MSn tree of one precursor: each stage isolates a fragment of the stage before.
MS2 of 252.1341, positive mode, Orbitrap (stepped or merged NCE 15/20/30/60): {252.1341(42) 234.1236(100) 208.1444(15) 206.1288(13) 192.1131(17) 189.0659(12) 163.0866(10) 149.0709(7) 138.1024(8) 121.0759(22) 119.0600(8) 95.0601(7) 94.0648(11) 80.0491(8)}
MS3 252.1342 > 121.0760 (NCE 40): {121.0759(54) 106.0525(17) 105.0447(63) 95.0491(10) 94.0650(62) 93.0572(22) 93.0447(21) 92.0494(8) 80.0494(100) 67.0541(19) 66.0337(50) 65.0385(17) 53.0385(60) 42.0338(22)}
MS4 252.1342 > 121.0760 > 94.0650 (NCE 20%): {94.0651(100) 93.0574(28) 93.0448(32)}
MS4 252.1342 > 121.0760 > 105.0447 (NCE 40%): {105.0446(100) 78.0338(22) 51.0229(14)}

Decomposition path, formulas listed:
C12H18N3O3+ -(C5H9NO3)-> C7H9N2+ -(CHN)-> C6H8N+
C12H18N3O3+ -(C5H9NO3)-> C7H9N2+ -(CH4)-> C6H5N2+
- Name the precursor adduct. [M+H]+
- Empirical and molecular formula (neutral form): C12H17N3O3
- 2D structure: CCN1C(=O)CCC(C(=O)O)C1c1cnn(C)c1
